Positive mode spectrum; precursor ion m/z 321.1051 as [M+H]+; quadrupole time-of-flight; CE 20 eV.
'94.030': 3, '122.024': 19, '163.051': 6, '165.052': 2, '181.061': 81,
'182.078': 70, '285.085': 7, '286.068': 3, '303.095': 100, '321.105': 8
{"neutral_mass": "320.0972", "candidate_formulas": "C10H20Cl2F2N4O (-1.2 ppm), C10H22ClFN2O4S (+1.7 ppm), C16H14F2N2O3 (+1.8 ppm), C14H19F2O4P (-3.4 ppm), C14H13F5N2O (+9.4 ppm); 70 CHNOPSFCl formulas within 10 ppm", "formula": "C16H14F2N2O3", "precursor_ion": "C16H15F2N2O3+", "smiles": "C1C(O)CC(c2cc(F)ccc2F)N1C(=O)c1ncccc1O"}
